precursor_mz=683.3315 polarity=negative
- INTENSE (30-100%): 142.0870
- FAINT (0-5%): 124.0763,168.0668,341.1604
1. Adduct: [2M-H]-
2. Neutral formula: C18H22N4O3
3. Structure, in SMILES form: Cc1nn(-c2ccccc2)cc1NC(=O)NC1CCC(C(=O)O)CC1
4. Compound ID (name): 4-{[(3-methyl-1-phenyl-1H-pyrazol-4-yl)carbamoyl]amino}cyclohexane-1-carboxylic acid
5. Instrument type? Bruker timsTOF Pro 2
6. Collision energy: 60 eV
7. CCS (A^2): 285.4
